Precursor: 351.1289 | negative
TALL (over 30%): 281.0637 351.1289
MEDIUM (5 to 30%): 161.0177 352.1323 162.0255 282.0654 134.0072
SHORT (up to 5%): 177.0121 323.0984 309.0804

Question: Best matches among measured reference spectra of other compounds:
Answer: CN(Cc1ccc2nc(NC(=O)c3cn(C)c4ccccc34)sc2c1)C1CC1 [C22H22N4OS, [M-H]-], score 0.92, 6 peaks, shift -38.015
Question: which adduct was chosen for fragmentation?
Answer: [M-H]-
Question: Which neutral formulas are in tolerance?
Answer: C19H20N4OS (+1.1 ppm), C15H28O5S2 (-4.7 ppm), C15H20N4O6 (-6.0 ppm); 78 CHNOPSFCl formulas within 10 ppm
Question: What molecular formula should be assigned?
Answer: C19H20N4OS
Question: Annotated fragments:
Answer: 281.0637 C15H11N3OS-; 177.0121 C8H5N2OS-; 162.0255 C8H6N2S-; 161.0177 C8H5N2S-; 134.0072 C7H4NS-
Question: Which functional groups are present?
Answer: amide; tertiary amine; benzene ring; pyridine; thiazole
Question: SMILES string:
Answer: Cc1cnccc1C(=O)Nc1nc2ccc(CN(C)C3CC3)cc2s1
Question: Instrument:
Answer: Bruker timsTOF Pro 2
Question: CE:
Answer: stepped 20/40/60 eV
Question: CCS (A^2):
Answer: 194.6
